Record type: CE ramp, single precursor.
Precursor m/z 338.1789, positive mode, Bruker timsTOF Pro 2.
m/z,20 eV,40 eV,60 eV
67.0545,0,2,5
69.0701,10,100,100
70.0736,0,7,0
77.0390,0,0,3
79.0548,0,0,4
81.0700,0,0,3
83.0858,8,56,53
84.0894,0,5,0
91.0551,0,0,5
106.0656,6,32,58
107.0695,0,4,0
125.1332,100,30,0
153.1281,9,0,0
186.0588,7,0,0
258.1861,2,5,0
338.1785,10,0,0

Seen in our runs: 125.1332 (C9H17+) tops the low-energy scan, 69.0701 (C5H9+) tops the high-energy scan.
Question: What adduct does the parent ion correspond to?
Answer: [M+H]+
Question: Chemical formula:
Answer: C18H27NO3S
Question: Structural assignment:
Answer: CC1(C)CC(C)CC(C(=O)Nc2ccccc2CS(C)(=O)=O)C1
